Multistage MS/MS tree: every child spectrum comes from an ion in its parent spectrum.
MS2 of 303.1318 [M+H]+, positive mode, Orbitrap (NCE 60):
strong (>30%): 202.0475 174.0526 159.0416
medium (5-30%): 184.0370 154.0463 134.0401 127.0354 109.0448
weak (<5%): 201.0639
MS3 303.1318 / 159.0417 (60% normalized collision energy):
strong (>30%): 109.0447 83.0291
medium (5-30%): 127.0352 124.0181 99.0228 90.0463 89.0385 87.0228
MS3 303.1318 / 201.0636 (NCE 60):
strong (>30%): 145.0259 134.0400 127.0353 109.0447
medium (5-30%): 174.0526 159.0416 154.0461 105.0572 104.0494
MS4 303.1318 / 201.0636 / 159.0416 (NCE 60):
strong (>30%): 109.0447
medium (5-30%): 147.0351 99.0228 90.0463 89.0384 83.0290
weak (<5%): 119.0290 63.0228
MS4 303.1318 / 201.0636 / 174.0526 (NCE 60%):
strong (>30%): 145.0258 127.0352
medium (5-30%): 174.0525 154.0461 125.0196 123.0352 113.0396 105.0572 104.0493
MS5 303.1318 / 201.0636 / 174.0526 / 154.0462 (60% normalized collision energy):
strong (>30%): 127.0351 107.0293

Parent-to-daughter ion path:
C14H18F3N2O2+, minus C6H12N2O2 gives C8H6F3+
C14H18F3N2O2+, minus C5H10O2 gives C9H8F3N2+, minus CH2N2 gives C8H6F3+
C14H18F3N2O2+, minus C5H10O2 gives C9H8F3N2+, minus CHN gives C8H7F3N+, minus FH gives C8H6F2N+
Which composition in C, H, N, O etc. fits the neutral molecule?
C14H17F3N2O2
Translate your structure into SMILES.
CNc1ccc(C(F)(F)F)cc1C(=O)NC1(C)CCOC1
